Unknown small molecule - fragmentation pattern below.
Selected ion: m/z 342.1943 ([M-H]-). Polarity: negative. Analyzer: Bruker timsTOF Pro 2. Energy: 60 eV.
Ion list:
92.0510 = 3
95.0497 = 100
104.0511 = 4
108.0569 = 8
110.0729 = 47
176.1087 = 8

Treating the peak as [M-H]- leaves a neutral of 342.1943 + 1.0073 = 343.2016 Da.
A 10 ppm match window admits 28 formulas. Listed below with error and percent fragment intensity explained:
C18H25N5O2 +2.2 ppm, 100%
C13H26ClN9 +4.7 ppm, 100%
C17H29NO6 +6.1 ppm, 100%
C13H23F2N9 -8.4 ppm, 100%
C16H24F3N5 +9.3 ppm, 100%
C18H25N5O2 or C13H26ClN9? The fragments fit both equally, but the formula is C18H25N5O2 (+2.2 ppm, RDBE 9).
Peak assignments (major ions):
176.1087 C11H14NO-, loss of C7H10N4O
110.0729 C5H8N3-, loss of C13H16N2O2
108.0569 C5H6N3-, loss of C13H18N2O2
104.0511 C7H6N-, loss of C11H18N4O2
92.0510 C6H6N-, loss of C12H18N4O2
Substructure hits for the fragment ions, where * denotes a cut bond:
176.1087 *c1ccc(C(=O)NC(C)(C)C)cc1
110.0729 *Nc1cc(C)nn1C
108.0569 *Nc1cc(C)nn1C
104.0511 *CNc1ccc(*)cc1
So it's Cc1cc(NC(=O)CNc2ccc(C(=O)NC(C)(C)C)cc2)n(C)n1, which fits C18H25N5O2.
